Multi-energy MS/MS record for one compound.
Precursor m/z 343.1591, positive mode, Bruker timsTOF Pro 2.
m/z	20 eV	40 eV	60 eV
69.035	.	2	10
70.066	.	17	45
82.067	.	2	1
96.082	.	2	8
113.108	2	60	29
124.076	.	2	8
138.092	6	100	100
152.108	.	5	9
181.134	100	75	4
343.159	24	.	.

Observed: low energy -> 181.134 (C10H17N2O+) base peak; high energy -> 138.092 (C8H12NO+) base peak.
Q: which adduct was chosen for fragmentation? [M+H]+. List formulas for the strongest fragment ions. 181.134 C10H17N2O+, 138.092 C8H12NO+, 113.108 C6H13N2+, 70.066 C4H8N+, 69.035 C4H5O+. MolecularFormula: C18H22N4OS. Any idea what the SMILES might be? n1nc(CN2CCC(NC(=O)C3CC3)CC2)sc1-c1ccccc1.
